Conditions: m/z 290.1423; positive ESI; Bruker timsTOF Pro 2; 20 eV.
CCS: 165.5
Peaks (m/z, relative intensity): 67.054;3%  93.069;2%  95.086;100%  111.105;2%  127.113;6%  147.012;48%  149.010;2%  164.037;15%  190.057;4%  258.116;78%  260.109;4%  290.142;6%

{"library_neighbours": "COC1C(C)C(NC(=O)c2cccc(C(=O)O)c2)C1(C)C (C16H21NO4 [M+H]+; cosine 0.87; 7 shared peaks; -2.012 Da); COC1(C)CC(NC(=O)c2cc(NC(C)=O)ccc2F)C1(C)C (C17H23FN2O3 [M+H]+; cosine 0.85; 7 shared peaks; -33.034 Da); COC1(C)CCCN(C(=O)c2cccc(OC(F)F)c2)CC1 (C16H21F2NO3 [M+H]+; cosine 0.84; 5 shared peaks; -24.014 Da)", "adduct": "[M+H]+", "formula": "C13H23NO4S", "fragments": "258.116 C12H20NO3S+; 164.037 C5H10NO3S+; 147.012 C5H7O3S+; 127.113 C8H15O+; 95.086 C7H11+", "neutral_losses": "CH4O (methanol) to 258.116", "groups": "amide; sulfone; methoxy", "smiles": "COC1C(C)C(NC(=O)C2(S(C)(=O)=O)CC2)C1(C)C"}
